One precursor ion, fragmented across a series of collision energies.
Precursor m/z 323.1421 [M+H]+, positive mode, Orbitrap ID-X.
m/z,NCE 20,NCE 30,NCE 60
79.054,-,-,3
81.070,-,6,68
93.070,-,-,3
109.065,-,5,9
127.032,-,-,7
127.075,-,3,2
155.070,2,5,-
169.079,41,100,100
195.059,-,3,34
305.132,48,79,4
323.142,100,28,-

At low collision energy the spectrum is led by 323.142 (C16H23N2O3S+); at high energy, 169.079 (C8H13N2S+) takes over.
Fragments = 305.132 C16H21N2O2S+, 195.059 C9H11N2OS+, 169.079 C8H13N2S+, 81.070 C6H9+
Formula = C16H22N2O3S
Smiles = CC1CCc2nc(NC(=O)C3CCCCC3C(=O)O)sc2C1
Name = 2-[(6-methyl-4,5,6,7-tetrahydro-1,3-benzothiazol-2-yl)carbamoyl]cyclohexanecarboxylic acid
